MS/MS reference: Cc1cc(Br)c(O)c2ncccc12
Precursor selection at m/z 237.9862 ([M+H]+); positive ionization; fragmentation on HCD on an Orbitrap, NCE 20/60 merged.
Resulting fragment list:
abundant [above 30% of base peak] | 130.0653 [C9H8N+],158.0603 [C10H8NO+],237.9865 [C10H9BrNO+]
less abundant [5-30%] | 103.0543,131.0731 [C9H9N+],159.0681 [C10H9NO+]
low abundance [below 5%] | 95.0492,128.0496 [C9H6N+]
